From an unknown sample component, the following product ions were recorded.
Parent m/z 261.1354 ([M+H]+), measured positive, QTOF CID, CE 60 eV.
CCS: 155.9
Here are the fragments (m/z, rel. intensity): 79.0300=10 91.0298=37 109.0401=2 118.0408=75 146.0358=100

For [M+H]+ the neutral molecule weighs 261.1354 - 1.0073 = 260.1281.
The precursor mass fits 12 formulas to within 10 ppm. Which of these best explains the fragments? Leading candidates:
C10H17FN4O3 -1.3 ppm, 100%
C13H16N4O2 +3.1 ppm, 100%
C11H21N2O3P -3.3 ppm, 83%
C12H21ClN2O2 -4.0 ppm, 82%
Tied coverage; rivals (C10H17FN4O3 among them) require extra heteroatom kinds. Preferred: C13H16N4O2, +3.1 ppm, RDBE 8.
Can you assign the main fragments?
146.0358 C7H4N3O+, loss of C6H13NO
118.0408 C6H4N3+, loss of C7H13NO2
Explained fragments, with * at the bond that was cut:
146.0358 *C(=O)c1cnn2cccnc12
118.0408 *c1cnn2cccnc12
What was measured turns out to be CC1CN(C(=O)c2cnn3cccnc23)CC(C)O1, i.e. C13H16N4O2.
